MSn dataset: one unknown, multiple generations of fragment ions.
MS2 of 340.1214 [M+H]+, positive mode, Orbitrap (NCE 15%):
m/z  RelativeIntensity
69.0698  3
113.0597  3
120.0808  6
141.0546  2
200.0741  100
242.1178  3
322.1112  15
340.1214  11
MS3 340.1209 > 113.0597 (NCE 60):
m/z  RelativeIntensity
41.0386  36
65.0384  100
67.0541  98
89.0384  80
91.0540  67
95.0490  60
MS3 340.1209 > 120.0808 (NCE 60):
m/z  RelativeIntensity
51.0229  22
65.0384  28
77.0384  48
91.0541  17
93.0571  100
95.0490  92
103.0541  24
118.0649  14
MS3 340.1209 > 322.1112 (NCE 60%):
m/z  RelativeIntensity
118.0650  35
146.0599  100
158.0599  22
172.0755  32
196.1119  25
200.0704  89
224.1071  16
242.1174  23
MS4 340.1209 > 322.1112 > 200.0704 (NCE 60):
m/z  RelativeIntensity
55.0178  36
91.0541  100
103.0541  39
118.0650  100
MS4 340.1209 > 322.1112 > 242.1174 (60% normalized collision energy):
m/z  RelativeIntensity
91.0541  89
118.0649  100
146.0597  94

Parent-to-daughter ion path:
C16H22NO5S+ -(C10H13NO3S)-> C6H9O2+
C16H22NO5S+ -(C8H12O5S)-> C8H10N+
C16H22NO5S+ -(H2O)-> C16H20NO4S+ -(C4H10O2S)-> C12H10NO2+
C16H22NO5S+ -(H2O)-> C16H20NO4S+ -(CH4O2S)-> C15H16NO2+
Candidate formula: C16H21NO5S
SMILES: C1CCC(C(=O)O)(C(=O)Nc2ccc(CCS(C)(=O)=O)cc2)C1
